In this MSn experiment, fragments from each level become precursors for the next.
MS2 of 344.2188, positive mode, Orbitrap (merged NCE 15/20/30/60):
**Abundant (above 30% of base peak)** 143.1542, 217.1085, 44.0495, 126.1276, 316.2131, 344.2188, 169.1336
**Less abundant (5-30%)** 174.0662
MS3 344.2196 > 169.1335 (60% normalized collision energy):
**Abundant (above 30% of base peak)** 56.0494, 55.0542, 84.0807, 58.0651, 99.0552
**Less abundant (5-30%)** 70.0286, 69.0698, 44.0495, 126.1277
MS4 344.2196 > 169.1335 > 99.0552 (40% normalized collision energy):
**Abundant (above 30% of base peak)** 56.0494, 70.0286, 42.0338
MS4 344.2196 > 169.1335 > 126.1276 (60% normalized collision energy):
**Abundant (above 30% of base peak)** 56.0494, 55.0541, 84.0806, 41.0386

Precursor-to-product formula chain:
C17H26N7O+ -(C8H9N5)-> C9H17N2O+ -(C5H10)-> C4H7N2O+
C17H26N7O+ -(C8H9N5)-> C9H17N2O+ -(CHNO)-> C8H16N+
Q: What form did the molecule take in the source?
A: [M+H]+
Q: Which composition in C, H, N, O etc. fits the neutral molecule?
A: C17H25N7O
Q: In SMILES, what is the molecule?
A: Cc1nnnn1-c1cccc(NC(=O)NCCN2CCC(C)CC2)c1
